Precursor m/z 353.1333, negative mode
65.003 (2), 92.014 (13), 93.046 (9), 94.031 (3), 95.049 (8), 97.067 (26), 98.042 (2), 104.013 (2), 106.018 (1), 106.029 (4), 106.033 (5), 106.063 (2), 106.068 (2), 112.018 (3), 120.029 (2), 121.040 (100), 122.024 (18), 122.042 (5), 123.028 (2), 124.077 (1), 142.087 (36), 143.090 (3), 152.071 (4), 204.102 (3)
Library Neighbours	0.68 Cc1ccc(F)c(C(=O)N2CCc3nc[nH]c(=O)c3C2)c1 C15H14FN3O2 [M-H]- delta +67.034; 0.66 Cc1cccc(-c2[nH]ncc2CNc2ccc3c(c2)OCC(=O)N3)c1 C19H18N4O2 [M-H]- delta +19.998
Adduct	[M+HCOO]-
Neutral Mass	308.1348
Candidate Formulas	C13H19F3N2O3 (+1.0 ppm), C14H26FO2PS (-7.8 ppm), C21H18F2 (-8.3 ppm); 34 CHNOPSFCl formulas within 10 ppm
Formula	C13H19F3N2O3
Name	(3S,4S)-1-(1-hydroxycyclohexanecarbonyl)-4-(trifluoromethyl)pyrrolidine-3-carboxamide
Smiles	NC(=O)C1CN(C(=O)C2(O)CCCCC2)CC1C(F)(F)F
Instrument	Bruker timsTOF Pro 2
Collision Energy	60 eV
Ccs	171.9
